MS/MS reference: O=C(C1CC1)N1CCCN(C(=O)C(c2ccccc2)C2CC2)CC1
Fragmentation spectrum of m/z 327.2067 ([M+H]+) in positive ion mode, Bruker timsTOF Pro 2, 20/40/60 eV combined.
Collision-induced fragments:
Product m/z	Abundance	annotation
91.055	53	C7H7+
101.108	20	C5H13N2+
116.062	12	C9H8+
131.086	100	C10H11+
159.081	13	C11H11O+
169.134	71	C9H17N2O+
259.181	19	C16H23N2O+
327.207	45	C20H27N2O2+
CCS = 173.9
